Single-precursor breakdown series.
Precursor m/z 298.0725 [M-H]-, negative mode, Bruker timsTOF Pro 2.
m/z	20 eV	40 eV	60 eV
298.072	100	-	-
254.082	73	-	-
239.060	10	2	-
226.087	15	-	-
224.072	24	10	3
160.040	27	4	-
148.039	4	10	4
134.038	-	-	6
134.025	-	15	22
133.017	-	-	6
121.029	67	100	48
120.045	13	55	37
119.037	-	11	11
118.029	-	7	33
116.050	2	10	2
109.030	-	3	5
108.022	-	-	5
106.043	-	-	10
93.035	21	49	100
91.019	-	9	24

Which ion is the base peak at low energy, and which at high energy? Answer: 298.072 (C16H12NO5-) and 93.035 (C6H5O-), respectively.
Formula: C16H13NO5. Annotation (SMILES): O=C(O)c1ccc(C(=O)NCc2cccc3c2OCO3)cc1.
